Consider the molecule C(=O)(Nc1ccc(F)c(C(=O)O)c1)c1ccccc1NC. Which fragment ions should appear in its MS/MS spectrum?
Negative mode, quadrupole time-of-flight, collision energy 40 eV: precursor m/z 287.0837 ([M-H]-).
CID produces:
90.0346 23
110.0403 100
116.0145 10
136.0196 39
223.0855 13
223.0902 11
227.0614 11
